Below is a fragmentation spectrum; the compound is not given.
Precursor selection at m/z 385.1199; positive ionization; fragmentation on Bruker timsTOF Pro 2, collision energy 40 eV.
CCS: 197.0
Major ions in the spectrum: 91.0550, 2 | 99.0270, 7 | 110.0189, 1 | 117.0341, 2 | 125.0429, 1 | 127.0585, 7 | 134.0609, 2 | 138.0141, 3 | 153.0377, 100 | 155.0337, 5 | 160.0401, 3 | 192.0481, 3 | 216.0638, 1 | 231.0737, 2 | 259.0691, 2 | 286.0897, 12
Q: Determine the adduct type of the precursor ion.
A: [M+H]+
Q: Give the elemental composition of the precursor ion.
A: C18H20F3N2O2S+
Q: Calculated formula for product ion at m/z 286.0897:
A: C16H16NO2S+
Q: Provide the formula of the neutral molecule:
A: C18H19F3N2O2S
Q: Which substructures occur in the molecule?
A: amide, benzene ring, thiophene, trifluoromethyl
Q: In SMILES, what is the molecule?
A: CCc1sc(C(=O)Nc2cc(C(=O)NCC(F)(F)F)ccc2C)cc1C
Q: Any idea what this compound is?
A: 5-ethyl-4-methyl-N-{2-methyl-5-[(2,2,2-trifluoroethyl)carbamoyl]phenyl}thiophene-2-carboxamide
